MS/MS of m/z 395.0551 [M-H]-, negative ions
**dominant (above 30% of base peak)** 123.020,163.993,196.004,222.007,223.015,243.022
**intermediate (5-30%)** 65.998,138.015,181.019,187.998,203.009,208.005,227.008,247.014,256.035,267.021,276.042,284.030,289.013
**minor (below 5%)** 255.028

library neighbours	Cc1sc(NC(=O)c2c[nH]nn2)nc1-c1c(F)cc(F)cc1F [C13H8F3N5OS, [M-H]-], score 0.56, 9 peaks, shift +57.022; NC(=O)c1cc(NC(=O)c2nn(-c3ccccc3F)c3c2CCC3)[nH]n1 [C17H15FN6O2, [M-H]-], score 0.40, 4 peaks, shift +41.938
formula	C15H11F3N6O2S
smiles	Cc1sc(NC(=O)c2cn(CC(N)=O)nn2)nc1-c1c(F)cc(F)cc1F
instrument	Bruker timsTOF Pro 2
collision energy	40 eV
ccs	195.9
